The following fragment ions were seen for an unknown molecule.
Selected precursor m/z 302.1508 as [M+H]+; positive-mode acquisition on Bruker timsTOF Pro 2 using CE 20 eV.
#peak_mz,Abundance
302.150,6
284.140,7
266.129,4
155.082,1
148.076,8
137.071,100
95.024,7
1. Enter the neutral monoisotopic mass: 301.1426
2. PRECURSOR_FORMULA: C16H20N3O3+
3. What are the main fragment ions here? 284.140 C16H18N3O2+; 266.129 C16H16N3O+; 148.076 C9H10NO+; 137.071 C7H9N2O+; 95.024 C4H3N2O+
4. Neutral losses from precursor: H2O (water) to 284.140, H4O2 (two waters) to 266.129
5. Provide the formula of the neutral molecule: C16H19N3O3
6. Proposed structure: CC(C)n1ccc(C(=O)Nc2cccc(CCC(=O)O)c2)n1
7. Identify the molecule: 3-{3-[1-(propan-2-yl)-1H-pyrazole-3-amido]phenyl}propanoic acid
